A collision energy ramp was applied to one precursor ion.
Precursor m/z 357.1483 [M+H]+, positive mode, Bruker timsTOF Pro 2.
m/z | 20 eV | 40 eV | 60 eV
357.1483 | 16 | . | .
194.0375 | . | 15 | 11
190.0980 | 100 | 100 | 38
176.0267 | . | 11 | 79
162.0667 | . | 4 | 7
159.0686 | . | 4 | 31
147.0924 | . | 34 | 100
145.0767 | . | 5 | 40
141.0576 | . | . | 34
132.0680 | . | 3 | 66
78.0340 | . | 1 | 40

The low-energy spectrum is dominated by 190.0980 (C10H12N3O+), the high-energy spectrum by 147.0924 (C9H11N2+).
{"fragments": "194.0375 C10H9ClNO+; 190.0980 C10H12N3O+; 176.0267 C10H7ClN+; 147.0924 C9H11N2+; 145.0767 C9H9N2+; 141.0576 C10H7N+; 132.0680 C8H8N2+; 78.0340 C5H4N+", "formula": "C19H21ClN4O", "smiles": "O=C(NC1CCN(c2ccccn2)C1)N1CCc2ccc(Cl)cc2C1"}
